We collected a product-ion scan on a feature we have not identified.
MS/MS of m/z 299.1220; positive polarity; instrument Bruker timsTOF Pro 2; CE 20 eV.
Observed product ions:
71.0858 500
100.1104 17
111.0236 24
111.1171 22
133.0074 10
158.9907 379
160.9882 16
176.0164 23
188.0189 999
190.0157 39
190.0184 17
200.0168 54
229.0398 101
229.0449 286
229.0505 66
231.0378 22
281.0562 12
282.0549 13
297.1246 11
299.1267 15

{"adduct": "[M+H]+", "formula": "C14H19FN2O2S", "smiles": "CC(C)(C)CN(CCC#N)S(=O)(=O)c1ccccc1F"}
